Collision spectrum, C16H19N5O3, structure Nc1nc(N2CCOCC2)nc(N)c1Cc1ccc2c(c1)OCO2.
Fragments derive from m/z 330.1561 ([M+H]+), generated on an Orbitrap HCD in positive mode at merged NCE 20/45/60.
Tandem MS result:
```text
86.0711 : 0.021
96.0555 : 0.114
113.0708 : 0.032
135.0440 : 0.189 C8H7O2+
137.0821 : 0.030
164.0931 : 0.192 C7H10N5+
208.1193 : 0.642 C9H14N5O+
286.1299 : 0.067 C14H16N5O2+
330.1560 : 1.000 C16H20N5O3+
```
